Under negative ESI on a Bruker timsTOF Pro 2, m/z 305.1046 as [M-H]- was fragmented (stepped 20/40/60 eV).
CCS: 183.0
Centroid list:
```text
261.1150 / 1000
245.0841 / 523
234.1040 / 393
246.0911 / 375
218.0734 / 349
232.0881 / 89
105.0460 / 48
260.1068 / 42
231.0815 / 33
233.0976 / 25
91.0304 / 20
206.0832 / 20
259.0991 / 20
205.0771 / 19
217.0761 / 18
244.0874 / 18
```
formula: C17H14N4O2
smiles: c1(C=Cc2cnn(C)c2)nc(-c2ccccc2)ncc1C(=O)O
